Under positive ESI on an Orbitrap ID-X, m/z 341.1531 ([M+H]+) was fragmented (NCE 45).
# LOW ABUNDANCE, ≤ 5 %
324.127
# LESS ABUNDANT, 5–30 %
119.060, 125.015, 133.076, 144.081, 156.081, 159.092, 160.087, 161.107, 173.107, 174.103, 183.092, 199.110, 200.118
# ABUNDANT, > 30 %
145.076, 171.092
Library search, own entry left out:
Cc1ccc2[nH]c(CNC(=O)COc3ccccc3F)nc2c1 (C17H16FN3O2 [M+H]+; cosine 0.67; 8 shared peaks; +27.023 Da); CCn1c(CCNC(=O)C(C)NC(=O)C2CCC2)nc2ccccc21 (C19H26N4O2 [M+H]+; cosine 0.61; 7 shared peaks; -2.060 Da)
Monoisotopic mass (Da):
340.1455
Write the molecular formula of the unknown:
C19H21ClN4
Assign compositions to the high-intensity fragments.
200.118 C12H14N3+; 183.092 C12H11N2+; 173.107 C11H13N2+; 171.092 C11H11N2+; 161.107 C10H13N2+; 145.076 C9H9N2+; 133.076 C8H9N2+; 125.015 C7H6Cl+
Which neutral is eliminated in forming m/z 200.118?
C7H8ClN
Diagnostic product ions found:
125.015 = chlorobenzyl
What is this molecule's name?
Liproxstatin-1
What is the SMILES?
Clc1cccc(CN=C2Nc3ccccc3NC23CCNCC3)c1
